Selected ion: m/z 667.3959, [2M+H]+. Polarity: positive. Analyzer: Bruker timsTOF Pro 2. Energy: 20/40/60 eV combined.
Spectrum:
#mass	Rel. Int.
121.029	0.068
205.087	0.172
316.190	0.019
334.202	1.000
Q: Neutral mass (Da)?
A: 333.1940
Q: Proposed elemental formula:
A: C19H27NO4
Q: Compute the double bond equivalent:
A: 7
Q: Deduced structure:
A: CC1(C)CN(C(=O)c2ccc(OC3CCOCC3)cc2)CCC1O
